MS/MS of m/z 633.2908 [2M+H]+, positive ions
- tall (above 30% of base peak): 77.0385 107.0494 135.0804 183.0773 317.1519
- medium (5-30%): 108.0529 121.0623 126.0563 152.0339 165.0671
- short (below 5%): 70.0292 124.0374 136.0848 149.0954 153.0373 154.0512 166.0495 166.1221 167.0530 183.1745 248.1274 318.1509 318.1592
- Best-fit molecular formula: C17H20N2O4
- Class-specific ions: 107.0494 = hydroxybenzyl; 77.0385 = phenyl
- Which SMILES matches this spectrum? c1cc(CC(C)N(C)C(=O)c2c[nH]c(=O)cc2OC)ccc1O
- Instrument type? Bruker timsTOF Pro 2
- Collision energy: 60 eV
- Collision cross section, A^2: 233.8
